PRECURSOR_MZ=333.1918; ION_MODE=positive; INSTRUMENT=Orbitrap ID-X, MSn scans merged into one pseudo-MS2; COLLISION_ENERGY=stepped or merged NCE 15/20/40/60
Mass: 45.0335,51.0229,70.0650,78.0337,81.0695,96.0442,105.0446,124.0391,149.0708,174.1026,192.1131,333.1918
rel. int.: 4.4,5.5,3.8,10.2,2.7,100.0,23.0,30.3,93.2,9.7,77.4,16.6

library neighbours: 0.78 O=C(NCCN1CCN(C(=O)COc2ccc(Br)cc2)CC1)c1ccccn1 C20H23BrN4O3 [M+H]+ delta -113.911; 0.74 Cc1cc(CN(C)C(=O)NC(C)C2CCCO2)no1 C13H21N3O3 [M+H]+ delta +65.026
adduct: [M+H]+
formula: C17H24N4O3
smiles: O=C(NC1CCC(O)CC1)N1CCN(C(=O)c2ccccn2)CC1
